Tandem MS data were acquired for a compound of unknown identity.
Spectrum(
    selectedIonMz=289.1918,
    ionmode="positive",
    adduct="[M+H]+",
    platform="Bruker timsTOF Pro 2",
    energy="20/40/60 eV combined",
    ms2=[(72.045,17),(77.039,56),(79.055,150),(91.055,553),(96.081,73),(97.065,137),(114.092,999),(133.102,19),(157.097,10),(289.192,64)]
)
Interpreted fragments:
114.092 C6H12NO+, 97.065 C6H9O+, 96.081 C6H10N+, 91.055 C7H7+, 79.055 C6H7+, 77.039 C6H5+
Identify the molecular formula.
C17H24N2O2
Structural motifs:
urea, benzene ring
Q: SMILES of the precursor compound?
CCCC(NC(=O)NC1CC2CCC1O2)c1ccccc1
Compound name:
3-{7-oxabicyclo[2.2.1]heptan-2-yl}-1-(1-phenylbutyl)urea
